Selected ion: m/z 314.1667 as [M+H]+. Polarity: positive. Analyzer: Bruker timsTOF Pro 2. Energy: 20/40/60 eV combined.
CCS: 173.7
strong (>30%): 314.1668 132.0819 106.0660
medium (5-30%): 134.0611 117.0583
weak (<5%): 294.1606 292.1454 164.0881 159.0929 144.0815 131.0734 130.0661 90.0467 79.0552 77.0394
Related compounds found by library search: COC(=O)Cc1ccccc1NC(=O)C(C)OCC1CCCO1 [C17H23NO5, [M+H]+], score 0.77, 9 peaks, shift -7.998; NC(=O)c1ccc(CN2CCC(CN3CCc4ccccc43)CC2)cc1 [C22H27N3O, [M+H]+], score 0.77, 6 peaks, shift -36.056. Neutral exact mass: 313.1590. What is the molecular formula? C18H20FN3O. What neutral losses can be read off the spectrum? FH (hydrogen fluoride) to 294.1606. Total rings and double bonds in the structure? 10. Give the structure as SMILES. NC(=O)c1ccc(CN2CCC(F)(c3ccccn3)CC2)cc1.
